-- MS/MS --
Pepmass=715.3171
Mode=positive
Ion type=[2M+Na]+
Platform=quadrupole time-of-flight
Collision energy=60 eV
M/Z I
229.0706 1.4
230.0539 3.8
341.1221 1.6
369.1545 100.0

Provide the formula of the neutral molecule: C17H22N4O4
Translate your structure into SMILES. CCOC(=O)C1(NC(=O)Cc2c(C)[nH]c3ccnn3c2=O)CCCC1
